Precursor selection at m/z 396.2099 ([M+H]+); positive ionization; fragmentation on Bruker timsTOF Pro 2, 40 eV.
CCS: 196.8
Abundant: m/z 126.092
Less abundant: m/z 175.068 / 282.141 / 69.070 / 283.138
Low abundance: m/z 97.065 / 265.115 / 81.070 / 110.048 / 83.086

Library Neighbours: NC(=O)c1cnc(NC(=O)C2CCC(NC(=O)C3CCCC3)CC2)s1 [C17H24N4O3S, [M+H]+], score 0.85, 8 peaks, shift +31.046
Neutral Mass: 395.2020
Formula: C20H27F2N3O3
Precursor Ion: C20H28F2N3O3+
Smiles: C(=O)(Nc1cccc(OCC(F)F)n1)C1CCC(NC(=O)C2CCCC2)CC1
Name: 4-cyclopentaneamido-N-[6-(2,2-difluoroethoxy)pyridin-2-yl]cyclohexane-1-carboxamide
